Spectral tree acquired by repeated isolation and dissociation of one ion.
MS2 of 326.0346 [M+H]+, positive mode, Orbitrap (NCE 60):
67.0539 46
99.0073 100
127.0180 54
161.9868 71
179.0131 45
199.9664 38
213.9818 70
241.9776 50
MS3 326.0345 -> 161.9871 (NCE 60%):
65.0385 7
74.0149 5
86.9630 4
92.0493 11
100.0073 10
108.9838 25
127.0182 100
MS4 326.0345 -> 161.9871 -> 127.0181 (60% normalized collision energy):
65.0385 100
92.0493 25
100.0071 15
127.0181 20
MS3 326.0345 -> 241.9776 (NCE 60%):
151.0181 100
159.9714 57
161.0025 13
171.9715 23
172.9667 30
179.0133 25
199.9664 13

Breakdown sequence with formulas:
C15H14Cl2NO3+ -(C9H8O3)-> C6H6Cl2N+ -(Cl)-> C6H6ClN+
C15H14Cl2NO3+ -(C5H8O)-> C10H6Cl2NO2+
Question: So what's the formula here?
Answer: C15H13Cl2NO3
Question: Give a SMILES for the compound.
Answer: C1=CC2CC1C(C(=O)Nc1ccc(Cl)c(Cl)c1)C2C(=O)O
